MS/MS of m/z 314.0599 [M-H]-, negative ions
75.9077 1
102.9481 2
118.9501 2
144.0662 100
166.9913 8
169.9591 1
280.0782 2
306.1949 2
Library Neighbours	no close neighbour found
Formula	C14H15ClFNO4
Fragments	144.0662 C6H10NO3-
Groups	carboxylic acid; amide; benzene ring; morpholine; aryl fluoride; aryl chloride
Smiles	O=C(O)CC1CN(C(=O)Cc2c(F)cccc2Cl)CCO1
Instrument	Bruker timsTOF Pro 2
Collision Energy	20/40/60 eV combined
Ccs	252.7
